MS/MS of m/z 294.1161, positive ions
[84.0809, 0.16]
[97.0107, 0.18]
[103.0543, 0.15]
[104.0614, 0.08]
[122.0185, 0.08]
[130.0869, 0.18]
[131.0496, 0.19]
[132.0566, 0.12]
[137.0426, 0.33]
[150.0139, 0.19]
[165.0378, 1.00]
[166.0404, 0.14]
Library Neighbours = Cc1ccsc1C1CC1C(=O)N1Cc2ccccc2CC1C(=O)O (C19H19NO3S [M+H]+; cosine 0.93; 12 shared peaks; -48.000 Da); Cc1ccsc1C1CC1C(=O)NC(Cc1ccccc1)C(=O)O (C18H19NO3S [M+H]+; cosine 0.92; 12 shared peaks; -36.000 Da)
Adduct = [M+H]+
Formula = C15H19NO3S
Precursor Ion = C15H20NO3S+
Fragments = 165.0378 C9H9OS+, 150.0139 C8H6OS+, 137.0426 C8H9S+, 132.0566 C9H8O+, 131.0496 C9H7O+, 130.0869 C6H12NO2+, 97.0107 C5H5S+, 84.0809 C5H10N+
Diagnostic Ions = 84.0809 = tetrahydropyridinium (piperidine type)
Smiles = Cc1ccsc1C1CC1C(=O)N1CCCCC1C(=O)O
Name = 1-[2-(3-methylthiophen-2-yl)cyclopropanecarbonyl]piperidine-2-carboxylic acid
Instrument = Bruker timsTOF Pro 2
Collision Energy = 20/40/60 eV combined
Ccs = 163.7
